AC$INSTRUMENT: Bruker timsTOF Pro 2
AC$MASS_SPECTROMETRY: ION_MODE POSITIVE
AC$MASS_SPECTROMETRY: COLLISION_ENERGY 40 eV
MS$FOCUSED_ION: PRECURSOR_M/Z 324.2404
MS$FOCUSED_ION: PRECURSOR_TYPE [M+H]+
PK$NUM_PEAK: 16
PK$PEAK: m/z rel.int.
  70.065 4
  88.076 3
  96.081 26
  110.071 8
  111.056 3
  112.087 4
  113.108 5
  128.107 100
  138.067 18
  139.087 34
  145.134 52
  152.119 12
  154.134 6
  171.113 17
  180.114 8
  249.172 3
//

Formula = C16H29N5O2
Smiles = COCCN1CCC(NC(=O)Nc2c(C)nn(C(C)C)c2C)C1
